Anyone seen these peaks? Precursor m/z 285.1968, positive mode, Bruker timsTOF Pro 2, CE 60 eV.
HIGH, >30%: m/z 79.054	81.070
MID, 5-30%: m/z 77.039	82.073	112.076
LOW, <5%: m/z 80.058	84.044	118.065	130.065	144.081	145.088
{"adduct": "[M+H]+", "formula": "C18H24N2O", "smiles": "c1cccc2c1CCN2C(C)CNC(=O)C1CC=CCC1"}
